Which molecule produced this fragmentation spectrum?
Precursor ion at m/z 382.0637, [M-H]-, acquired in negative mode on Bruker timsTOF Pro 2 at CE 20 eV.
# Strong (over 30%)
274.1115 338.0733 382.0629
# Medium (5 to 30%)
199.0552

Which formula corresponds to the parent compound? C16H18ClN3O4S
Report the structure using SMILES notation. CC1CCCc2nc(S(=O)(=O)N(C)c3cc(Cl)ccc3C(=O)O)cn21
